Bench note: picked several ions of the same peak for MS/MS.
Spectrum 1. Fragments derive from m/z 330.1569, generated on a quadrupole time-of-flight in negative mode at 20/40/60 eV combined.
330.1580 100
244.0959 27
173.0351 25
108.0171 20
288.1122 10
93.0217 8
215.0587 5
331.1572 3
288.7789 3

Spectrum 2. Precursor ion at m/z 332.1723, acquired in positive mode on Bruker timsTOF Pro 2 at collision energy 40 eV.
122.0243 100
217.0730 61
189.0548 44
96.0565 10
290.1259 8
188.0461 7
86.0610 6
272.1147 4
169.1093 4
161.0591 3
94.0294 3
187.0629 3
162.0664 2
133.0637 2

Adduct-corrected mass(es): 331.1642 from 330.1569 as [M-H]-; 331.1650 from 332.1723 as [M+H]+.
{"formula": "C16H21N5O3", "fragments": "from the [M-H]- precursor, 288.1122 C13H14N5O3-, 215.0587 C10H7N4O2-", "smiles": "n1cc(C(=O)Nc2cnn(CC(=O)N(C)C)c2)ccc1OC(C)C", "name": "N-{1-[(dimethylcarbamoyl)methyl]-1H-pyrazol-4-yl}-6-(propan-2-yloxy)pyridine-3-carboxamide"}
